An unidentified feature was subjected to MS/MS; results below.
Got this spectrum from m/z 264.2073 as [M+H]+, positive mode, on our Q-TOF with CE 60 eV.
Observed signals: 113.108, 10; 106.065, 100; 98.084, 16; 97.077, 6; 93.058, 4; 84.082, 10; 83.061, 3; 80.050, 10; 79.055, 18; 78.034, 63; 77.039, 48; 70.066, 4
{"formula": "C15H25N3O", "smiles": "C1CN(CC(C)O)C(C)CN1C(C)c1cccnc1"}
